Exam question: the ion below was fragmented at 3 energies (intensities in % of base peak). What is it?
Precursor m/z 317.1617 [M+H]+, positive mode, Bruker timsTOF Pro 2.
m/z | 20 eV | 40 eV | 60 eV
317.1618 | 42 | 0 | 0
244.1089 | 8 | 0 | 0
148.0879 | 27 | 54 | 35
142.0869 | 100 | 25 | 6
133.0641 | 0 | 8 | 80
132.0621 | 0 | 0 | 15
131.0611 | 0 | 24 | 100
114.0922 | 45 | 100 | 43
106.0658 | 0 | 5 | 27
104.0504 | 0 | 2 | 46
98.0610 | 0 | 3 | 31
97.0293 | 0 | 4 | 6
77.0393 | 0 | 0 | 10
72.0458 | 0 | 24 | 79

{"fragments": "148.0879 C8H10N3+, 142.0869 C7H12NO2+, 114.0922 C6H12NO+, 106.0658 C7H8N+, 104.0504 C7H6N+, 98.0610 C5H8NO+, 72.0458 C3H6NO+", "formula": "C16H20N4O3", "name": "(2R,5S)-5-[3-(3-ethylpyridin-2-yl)-1,2,4-oxadiazol-5-yl]-N,N-dimethyloxolane-2-carboxamide", "smiles": "CCc1cccnc1-c1noc(C2CCC(C(=O)N(C)C)O2)n1"}
